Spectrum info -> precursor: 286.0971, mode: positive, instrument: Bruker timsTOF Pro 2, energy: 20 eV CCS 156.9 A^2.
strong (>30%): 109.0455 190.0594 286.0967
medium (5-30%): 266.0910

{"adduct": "[M+H]+", "neutral_mass": "285.0889", "precursor_ion": "C13H12F4N3+", "fragments": "266.0910 C13H11F3N3+; 190.0594 C7H7F3N3+; 109.0455 C7H6F+", "neutral_losses": "FH (hydrogen fluoride) to 266.0910", "diagnostic_ions": "109.0455 = fluorobenzyl", "formula": "C13H11F4N3", "rdbe": "8", "groups": "benzene ring, pyrimidine, trifluoromethyl, aryl fluoride", "smiles": "c1c(C)nc(NCc2ccc(F)cc2)nc1C(F)(F)F"}
